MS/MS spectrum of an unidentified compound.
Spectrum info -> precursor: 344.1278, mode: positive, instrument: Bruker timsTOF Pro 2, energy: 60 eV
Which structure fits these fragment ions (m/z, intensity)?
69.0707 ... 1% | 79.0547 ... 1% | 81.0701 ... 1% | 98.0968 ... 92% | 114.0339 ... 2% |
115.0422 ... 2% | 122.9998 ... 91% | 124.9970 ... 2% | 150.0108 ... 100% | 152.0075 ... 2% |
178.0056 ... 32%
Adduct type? [M+H]+. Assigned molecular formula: C17H18ClN5O. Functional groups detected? amide; benzene ring; indole; piperidine; aryl chloride. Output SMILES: O=C(c1[nH]c2ccccc2c1Cl)N1CCC(Cn2cncn2)CC1.
